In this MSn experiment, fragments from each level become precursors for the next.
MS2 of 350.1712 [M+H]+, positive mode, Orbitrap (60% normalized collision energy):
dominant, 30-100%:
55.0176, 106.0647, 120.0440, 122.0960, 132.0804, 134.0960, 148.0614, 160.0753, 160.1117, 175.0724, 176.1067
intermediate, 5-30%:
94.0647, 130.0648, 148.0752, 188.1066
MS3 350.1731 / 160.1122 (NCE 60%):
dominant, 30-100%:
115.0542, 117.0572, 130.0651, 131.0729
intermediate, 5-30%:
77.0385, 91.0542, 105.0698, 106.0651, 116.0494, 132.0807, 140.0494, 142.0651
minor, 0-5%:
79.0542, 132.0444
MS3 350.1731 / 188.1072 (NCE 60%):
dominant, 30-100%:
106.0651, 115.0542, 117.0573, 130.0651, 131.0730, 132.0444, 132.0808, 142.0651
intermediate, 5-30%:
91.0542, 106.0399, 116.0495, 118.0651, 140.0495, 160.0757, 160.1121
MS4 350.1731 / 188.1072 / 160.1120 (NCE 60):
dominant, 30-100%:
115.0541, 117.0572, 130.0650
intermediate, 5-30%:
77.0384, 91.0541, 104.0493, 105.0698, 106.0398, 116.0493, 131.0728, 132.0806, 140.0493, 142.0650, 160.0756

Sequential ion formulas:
C18H20N7O+, minus C7H6N6O gives C11H14N+
C18H20N7O+, minus C6H6N6 gives C12H14NO+, minus CO gives C11H14N+
FORMULA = C18H19N7O
SMILES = CCN(C(=O)C1CN(c2cc(-n3cncn3)ncn2)C1)c1ccccc1
